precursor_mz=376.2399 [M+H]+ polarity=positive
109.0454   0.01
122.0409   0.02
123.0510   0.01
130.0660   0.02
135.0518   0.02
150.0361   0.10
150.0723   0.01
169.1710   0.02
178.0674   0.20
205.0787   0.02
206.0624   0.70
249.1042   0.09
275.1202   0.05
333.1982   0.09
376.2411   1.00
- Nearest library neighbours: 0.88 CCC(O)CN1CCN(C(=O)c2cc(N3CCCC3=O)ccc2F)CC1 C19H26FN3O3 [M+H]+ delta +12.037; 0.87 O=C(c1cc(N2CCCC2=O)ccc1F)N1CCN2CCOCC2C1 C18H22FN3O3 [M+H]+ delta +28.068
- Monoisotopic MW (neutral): 375.2322
- Candidate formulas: C21H30FN3O2 (+1.1 ppm), C11H31F2N9OS (-3.8 ppm), C10H30FN9O5 (-7.4 ppm); 31 CHNOPSFCl formulas within 10 ppm
- What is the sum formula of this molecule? C21H30FN3O2
- Annotated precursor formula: C21H31FN3O2+
- For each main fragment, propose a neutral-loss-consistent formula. 206.0624 C11H9FNO2+; 178.0674 C10H9FNO+; 150.0361 C8H5FNO+
- Calc. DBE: 8
- Annotated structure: CC(C)(C)CCN1CCN(C(=O)c2cc(N3CCCC3=O)ccc2F)CC1
- MS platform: Bruker timsTOF Pro 2
- CE: stepped 20/40/60 eV
- CCS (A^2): 196.4
